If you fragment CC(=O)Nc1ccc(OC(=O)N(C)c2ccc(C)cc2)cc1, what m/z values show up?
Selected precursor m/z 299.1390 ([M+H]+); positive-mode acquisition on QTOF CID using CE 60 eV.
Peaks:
|| Peak m/z || INTENSITY || Annotation ||
|| 65.039 || 6 || C5H5+ ||
|| 77.039 || 17 || C6H5+ ||
|| 79.054 || 5 || C6H7+ ||
|| 91.055 || 100 || C7H7+ ||
|| 93.070 || 13 || C7H9+ ||
|| 104.050 || 10 || C7H6N+ ||
|| 105.058 || 8 || C7H7N+ ||
|| 118.066 || 4 || C8H8N+ ||
|| 120.082 || 70 || C8H10N+ ||
|| 132.045 || 6 || C8H6NO+ ||
|| 133.053 || 9 || C8H7NO+ ||
CCS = 177.6
